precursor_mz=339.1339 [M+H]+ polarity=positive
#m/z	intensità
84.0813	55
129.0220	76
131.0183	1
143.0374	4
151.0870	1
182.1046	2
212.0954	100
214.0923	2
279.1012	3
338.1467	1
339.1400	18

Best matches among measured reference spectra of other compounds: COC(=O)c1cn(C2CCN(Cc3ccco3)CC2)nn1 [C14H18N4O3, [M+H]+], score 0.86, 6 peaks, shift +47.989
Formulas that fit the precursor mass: C14H19ClN6O2 (+2.4 ppm), C20H19FN2S (+3.9 ppm), C15H25F2O2PS (-4.3 ppm); 72 CHNOPSFCl formulas within 10 ppm
Provide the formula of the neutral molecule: C14H19ClN6O2
Major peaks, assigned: 212.0954 C10H15ClN3+; 143.0374 C6H8ClN2+; 129.0220 C5H6ClN2+; 84.0813 C5H10N+
Hallmark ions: 84.0813 = tetrahydropyridinium (piperidine type)
Sum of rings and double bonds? 8
What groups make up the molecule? ester, methoxy, tertiary amine, piperidine, pyrazole, aryl chloride
Structure, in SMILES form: COC(=O)c1cn(C2CCCN(Cc3c(Cl)cnn3C)C2)nn1
Identify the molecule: methyl 1-{1-[(4-chloro-1-methyl-1H-pyrazol-5-yl)methyl]piperidin-3-yl}-1H-1,2,3-triazole-4-carboxylate
Instrument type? Bruker timsTOF Pro 2
CE: 20 eV
Collision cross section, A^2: 249.5
